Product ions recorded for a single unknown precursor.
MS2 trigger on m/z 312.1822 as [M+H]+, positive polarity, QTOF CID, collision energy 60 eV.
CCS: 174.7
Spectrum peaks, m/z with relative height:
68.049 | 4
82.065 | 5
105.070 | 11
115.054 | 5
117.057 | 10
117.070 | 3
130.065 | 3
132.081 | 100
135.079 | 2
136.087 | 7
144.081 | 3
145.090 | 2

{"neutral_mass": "311.1746", "precursor_ion": "C17H22N5O+", "fragments": "136.087 C7H10N3+; 132.081 C9H10N+; 117.057 C8H7N+; 115.054 C9H7+; 105.070 C8H9+", "formula": "C17H21N5O", "rdbe": "10", "groups": "amide; tertiary amine; benzene ring", "smiles": "Cn1c(CN2CCc3ccccc3C2C(N)=O)nnc1C1CC1"}
